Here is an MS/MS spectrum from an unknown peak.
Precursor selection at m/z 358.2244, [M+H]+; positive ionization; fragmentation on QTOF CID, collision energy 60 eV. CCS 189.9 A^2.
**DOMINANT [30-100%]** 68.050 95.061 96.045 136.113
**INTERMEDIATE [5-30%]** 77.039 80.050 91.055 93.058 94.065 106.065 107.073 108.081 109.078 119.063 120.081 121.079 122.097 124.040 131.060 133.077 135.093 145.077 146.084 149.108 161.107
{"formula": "C19H27N5O2", "smiles": "Cc1nc(C)c(C(=O)NCC2CCCN(C3CC3)C2c2ccnn2C)o1"}
